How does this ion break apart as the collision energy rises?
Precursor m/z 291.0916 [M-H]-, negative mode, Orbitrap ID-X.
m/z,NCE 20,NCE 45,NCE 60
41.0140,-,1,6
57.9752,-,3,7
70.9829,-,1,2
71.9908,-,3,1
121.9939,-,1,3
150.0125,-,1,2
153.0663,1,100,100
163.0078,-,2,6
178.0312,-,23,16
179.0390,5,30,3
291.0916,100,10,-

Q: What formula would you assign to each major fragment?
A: 179.0390 C7H7N4S-
Q: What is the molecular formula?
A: C13H16N4O2S
Q: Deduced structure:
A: Cn1cc(-c2csc(NC(=O)C3CCOCC3)n2)cn1
